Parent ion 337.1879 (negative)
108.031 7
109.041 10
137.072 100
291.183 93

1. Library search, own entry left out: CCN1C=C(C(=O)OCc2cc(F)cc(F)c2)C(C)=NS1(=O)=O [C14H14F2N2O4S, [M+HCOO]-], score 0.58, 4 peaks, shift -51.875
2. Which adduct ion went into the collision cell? [M+HCOO]-
3. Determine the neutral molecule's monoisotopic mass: 292.1899
4. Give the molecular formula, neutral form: C15H24N4O2
5. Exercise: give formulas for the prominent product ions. 291.183 C15H23N4O2-; 137.072 C7H9N2O-; 109.041 C5H5N2O-
6. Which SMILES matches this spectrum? CCOc1ncccc1NC(=O)NCC1CCCN(C)C1
7. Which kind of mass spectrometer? Bruker timsTOF Pro 2
8. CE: 20 eV
9. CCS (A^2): 254.7
